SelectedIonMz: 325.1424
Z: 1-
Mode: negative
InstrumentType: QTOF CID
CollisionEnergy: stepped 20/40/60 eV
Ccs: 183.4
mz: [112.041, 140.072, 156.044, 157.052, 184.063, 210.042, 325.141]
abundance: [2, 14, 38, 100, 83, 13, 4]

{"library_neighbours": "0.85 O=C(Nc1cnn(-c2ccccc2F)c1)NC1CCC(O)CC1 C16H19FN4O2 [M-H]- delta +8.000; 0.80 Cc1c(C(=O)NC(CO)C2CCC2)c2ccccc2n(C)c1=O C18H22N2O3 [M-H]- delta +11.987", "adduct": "[M-H]-", "candidate_formulas": "C11H21F3N6S (-1.1 ppm), C16H18N6O2 (+1.7 ppm), C12H26N2O6S (-4.5 ppm), C16H23FN2O2S (+10.0 ppm); 47 CHNOPSFCl formulas within 10 ppm", "formula": "C16H18N6O2", "smiles": "N#Cc1cccnc1-n1cc(NC(=O)NCCC2(O)CCC2)cn1"}
